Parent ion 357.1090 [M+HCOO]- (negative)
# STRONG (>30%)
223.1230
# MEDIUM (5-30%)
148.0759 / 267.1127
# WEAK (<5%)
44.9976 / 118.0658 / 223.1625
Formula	C17H16N2O4
Fragments	267.1127 C16H15N2O2-, 223.1230 C15H15N2-, 118.0658 C8H8N-, 44.9976 CHO2-
Smiles	c1ccccc1NC(=O)OCC1CN(c2ccccc2)C(=O)O1
Instrument	Orbitrap ID-X
Collision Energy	15% (normalized)
